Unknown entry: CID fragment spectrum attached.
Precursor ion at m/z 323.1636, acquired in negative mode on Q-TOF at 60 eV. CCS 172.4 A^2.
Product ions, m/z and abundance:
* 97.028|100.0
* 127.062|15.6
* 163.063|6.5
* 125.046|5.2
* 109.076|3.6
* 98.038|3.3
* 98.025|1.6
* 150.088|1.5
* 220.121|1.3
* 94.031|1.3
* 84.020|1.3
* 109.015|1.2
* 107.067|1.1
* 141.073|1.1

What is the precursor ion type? [M-H]-
What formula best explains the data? C14H21FN6O2
Candidate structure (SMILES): Cc1cc(CN2CC(F)CC2CN(C)Cc2nc(=O)[nH][nH]2)on1
